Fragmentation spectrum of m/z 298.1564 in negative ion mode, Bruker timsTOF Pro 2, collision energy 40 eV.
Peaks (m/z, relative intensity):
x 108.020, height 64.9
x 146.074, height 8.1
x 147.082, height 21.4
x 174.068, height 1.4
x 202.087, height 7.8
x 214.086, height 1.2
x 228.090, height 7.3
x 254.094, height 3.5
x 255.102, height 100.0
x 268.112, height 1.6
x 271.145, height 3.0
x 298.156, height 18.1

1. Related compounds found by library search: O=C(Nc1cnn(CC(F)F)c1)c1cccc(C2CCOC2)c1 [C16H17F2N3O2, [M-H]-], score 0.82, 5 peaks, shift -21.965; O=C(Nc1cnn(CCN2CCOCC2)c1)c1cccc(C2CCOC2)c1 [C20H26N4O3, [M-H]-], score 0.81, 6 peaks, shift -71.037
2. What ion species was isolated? [M-H]-
3. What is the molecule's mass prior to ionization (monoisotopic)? 299.1634
4. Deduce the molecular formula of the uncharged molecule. C17H21N3O2
5. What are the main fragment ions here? 255.102 C14H13N3O2-; 254.094 C14H12N3O2-; 228.090 C13H12N2O2-; 147.082 C10H11O-; 108.020 C4H2N3O-
6. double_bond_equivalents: 9
7. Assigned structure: n1(C(C)C)cc(NC(=O)c2ccc3c(c2)CC(C)(C)O3)cn1
